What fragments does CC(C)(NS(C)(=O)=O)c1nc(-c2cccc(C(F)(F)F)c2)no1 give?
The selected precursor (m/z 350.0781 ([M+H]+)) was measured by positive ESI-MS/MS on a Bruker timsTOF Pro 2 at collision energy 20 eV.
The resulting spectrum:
{"peaks": [[96.0120,4.9,"CH6NO2S+"],[136.0432,76.7,"C4H10NO2S+"],[187.0487,11.5,"C8H6F3N2+"],[215.0440,6.5],[255.0749,100.0,"C12H10F3N2O+"],[350.0792,12.4,"C13H15F3N3O3S+"]]}
